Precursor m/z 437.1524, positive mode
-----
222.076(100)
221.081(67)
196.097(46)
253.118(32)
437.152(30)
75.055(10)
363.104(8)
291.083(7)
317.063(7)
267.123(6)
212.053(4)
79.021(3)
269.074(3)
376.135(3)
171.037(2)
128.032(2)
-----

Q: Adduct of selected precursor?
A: [M+H]+
Q: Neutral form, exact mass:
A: 436.1457
Q: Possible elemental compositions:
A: C19H31Cl2N2O3P (+0.4 ppm), C18H23F3N2O7 (-1.4 ppm), C14H30FN2O8PS (+1.5 ppm), C25H20N6S (-4.3 ppm), C20H31F2O2PS2 (-4.6 ppm); 120 CHNOPSFCl formulas within 5 ppm
Q: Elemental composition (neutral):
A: C18H23F3N2O7
Q: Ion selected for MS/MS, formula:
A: C18H24F3N2O7+
Q: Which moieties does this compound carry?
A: ester, alcohol, methoxy, urea, benzene ring, trifluoromethyl
Q: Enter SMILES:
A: COc1cc(C2NC(=O)N(C)C(O)(C(F)(F)F)C2C(=O)OCC)cc(OC)c1OC
Q: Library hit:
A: ethyl 6-hydroxy-1-methyl-2-oxo-6-(trifluoromethyl)-4-(3,4,5-trimethoxyphenyl)hexahydro-5-pyrimidinecarboxylate
Q: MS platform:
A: Orbitrap ID-X
Q: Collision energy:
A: NCE 20
